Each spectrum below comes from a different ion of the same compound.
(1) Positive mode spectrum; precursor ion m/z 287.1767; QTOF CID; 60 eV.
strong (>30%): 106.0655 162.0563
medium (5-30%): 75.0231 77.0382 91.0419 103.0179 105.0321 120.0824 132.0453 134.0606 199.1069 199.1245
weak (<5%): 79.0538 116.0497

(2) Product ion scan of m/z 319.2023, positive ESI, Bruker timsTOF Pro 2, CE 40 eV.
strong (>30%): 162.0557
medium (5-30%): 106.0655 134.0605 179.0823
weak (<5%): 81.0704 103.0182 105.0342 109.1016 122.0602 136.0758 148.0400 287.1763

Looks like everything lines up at 318.1956 from 287.1767 as [M+H-CH3OH]+; 318.1950 from 319.2023 as [M+H]+ neutral.
Q: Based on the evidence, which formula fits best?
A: C18H26N2O3
Q: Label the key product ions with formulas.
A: from the [M+H]+ precursor, 179.0823 C9H11N2O2+; 162.0557 C9H8NO2+; 148.0400 C8H6NO2+; 134.0605 C8H8NO+; 106.0655 C7H8N+
Q: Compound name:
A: N1-{[1-(2-methoxyethyl)cyclopentyl]methyl}-N3-methylbenzene-1,3-dicarboxamide
Q: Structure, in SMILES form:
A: CNC(=O)c1cccc(C(=O)NCC2(CCOC)CCCC2)c1
